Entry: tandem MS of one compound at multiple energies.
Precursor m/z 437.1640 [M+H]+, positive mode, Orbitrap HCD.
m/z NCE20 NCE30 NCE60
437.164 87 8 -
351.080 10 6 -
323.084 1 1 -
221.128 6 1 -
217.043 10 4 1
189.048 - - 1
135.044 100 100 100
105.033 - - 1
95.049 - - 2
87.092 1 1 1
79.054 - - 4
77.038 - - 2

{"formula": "C23H24N4O3S", "smiles": "O=C(Cc1csc(Nc2ccccc2)n1)N1CCN(Cc2ccc3c(c2)OCO3)CC1"}
